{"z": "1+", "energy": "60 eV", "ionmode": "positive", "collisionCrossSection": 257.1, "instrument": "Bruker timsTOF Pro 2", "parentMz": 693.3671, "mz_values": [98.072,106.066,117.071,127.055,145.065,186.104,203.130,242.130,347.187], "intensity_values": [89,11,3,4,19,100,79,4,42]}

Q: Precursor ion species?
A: [2M+H]+
Q: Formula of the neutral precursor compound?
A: C21H22N4O
Q: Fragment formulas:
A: 347.187 C21H23N4O+, 203.130 C11H15N4+, 186.104 C11H12N3+, 145.065 C10H9O+, 98.072 C4H8N3+
Q: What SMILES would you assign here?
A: c1(C(NC(=O)C2CC2c2ccccc2)c2nnc(C)n2C)ccccc1
